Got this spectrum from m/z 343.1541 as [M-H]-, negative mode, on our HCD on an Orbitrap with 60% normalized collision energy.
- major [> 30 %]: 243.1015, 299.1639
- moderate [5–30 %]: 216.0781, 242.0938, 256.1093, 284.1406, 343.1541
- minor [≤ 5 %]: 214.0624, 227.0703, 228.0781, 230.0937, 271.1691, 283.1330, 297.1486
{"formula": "C20H24O5", "smiles": "C1CCC(C)(C)C2C3OC(=O)C12c1c(cc(C(C)C)c(O)c1O)C3=O", "name": "Galdosol", "reported_from": "Salvia canariensis, Salvia officinalis and 2 more"}
